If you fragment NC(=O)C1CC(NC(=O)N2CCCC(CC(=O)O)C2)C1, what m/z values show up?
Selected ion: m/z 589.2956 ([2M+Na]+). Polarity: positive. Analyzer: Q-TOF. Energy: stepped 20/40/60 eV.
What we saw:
- low, below 5%: 126.0928 [C7H12NO+],166.0866 [C9H12NO2+]
- mid, 5-30%: 153.1027 [C8H13N2O+],154.0792
- high, above 30% of base peak: 306.1419 [C13H21N3NaO4+]
